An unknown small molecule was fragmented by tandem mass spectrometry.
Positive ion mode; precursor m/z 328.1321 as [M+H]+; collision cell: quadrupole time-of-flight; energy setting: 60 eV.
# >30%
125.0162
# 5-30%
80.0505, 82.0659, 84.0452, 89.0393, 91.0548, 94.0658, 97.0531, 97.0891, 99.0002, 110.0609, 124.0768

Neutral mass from [M+H]+: 328.1321 - 1.0073 = 327.1248 Da.
Mass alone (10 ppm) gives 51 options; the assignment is C16H22ClNO4, error +3.3 ppm, RDBE 6.
My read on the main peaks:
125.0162 C7H6Cl+, loss of C9H17NO4; chlorobenzyl
89.0393 C7H5+, loss of C9H18ClNO4
84.0452 C4H6NO+, loss of C12H17ClO3
82.0659 C5H8N+, loss of C11H15ClO4
80.0505 C5H6N+, loss of C11H17ClO4
Q: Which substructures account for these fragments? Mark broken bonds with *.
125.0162 *c1cccc(Cl)c1C
89.0393 *c1cccc(*)c1C
The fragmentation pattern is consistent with c1(Cl)cccc(OCC(=O)N2CC(OC)CC2COC)c1C, formula C16H22ClNO4.
